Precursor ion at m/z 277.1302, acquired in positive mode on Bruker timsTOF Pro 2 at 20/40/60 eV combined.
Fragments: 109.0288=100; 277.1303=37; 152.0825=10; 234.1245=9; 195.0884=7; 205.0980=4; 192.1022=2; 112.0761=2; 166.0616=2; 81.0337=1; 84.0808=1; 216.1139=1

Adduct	[M+H]+
Neutral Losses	CHNO (isocyanic acid) to 234.1245
Formula	C13H16N4O3
Smiles	Cc1cocc1C(=O)N1CCCC(c2nnc(N)o2)C1
